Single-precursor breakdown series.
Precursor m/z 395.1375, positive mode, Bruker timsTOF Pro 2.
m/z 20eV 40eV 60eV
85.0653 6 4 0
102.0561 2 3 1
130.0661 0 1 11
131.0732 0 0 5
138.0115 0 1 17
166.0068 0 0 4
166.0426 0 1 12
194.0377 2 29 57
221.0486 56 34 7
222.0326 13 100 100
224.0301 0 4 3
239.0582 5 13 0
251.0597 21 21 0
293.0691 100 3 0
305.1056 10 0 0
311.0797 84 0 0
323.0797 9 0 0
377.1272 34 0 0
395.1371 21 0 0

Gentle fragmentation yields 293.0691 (C14H14ClN2O3+) as the main ion, while stronger fragmentation makes 222.0326 (C11H9ClNO2+) the main ion.
1. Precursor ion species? [M+H]+
2. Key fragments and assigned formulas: 377.1272 C19H22ClN2O4+, 311.0797 C14H16ClN2O4+, 305.1056 C16H18ClN2O2+, 293.0691 C14H14ClN2O3+, 239.0582 C11H12ClN2O2+, 222.0326 C11H9ClNO2+, 221.0486 C11H10ClN2O+, 194.0377 C10H9ClNO+
3. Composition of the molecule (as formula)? C19H23ClN2O5
4. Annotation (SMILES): O=C(O)CCN(C(=O)C1CCN(c2ccc(Cl)cc2)C1=O)C1CCOCC1
5. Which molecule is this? 3-{1-[1-(4-chlorophenyl)-2-oxopyrrolidin-3-yl]-N-(oxan-4-yl)formamido}propanoic acid
